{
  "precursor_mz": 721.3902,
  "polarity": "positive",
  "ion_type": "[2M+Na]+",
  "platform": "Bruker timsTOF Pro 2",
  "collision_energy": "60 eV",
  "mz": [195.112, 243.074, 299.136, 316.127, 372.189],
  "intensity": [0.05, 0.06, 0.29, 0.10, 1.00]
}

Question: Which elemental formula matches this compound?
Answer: C18H27N3O4
Question: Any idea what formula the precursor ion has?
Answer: C36H54N6NaO8+
Question: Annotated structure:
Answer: C1CCN(C(=O)c2cccnc2OCC(C)C)CC1(O)CC(=O)NC
